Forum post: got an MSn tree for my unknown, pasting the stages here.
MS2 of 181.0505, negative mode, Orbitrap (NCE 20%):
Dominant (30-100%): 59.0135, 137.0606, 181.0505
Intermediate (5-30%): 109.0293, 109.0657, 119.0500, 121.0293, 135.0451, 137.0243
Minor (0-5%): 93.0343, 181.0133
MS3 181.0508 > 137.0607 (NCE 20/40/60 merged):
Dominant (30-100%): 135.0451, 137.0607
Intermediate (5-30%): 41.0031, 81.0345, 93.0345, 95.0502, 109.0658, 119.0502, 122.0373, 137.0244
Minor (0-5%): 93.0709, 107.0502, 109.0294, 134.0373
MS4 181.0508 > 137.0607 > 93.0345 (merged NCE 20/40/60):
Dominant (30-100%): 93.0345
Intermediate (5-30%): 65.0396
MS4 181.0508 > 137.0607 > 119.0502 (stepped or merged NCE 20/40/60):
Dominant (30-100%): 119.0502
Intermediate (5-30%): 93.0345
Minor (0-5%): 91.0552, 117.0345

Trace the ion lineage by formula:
C9H9O4- -(CO2)-> C8H9O2- -(C2H4O)-> C6H5O-
C9H9O4- -(CO2)-> C8H9O2- -(H2O)-> C8H7O-
Adduct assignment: [M-H]-
Elemental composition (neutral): C9H10O4
Assign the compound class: Phenylpropanoids and polyketides > Phenylpropanoic acids
Known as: Dihydrocaffeic acid
Report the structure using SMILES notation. O=C(O)CCc1ccc(O)c(O)c1
